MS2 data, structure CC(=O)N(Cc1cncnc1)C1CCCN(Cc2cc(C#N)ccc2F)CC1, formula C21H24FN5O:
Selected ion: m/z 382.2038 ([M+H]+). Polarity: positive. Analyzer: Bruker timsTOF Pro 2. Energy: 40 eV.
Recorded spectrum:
over 30%	134.041 [C8H5FN+]	177.083 [C10H10FN2+]	231.130 [C14H16FN2+]
5 to 30%	203.099 [C12H12FN2+]
up to 5%	163.067 [C9H8FN2+]	229.114 [C14H14FN2+]
CCS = 192.6
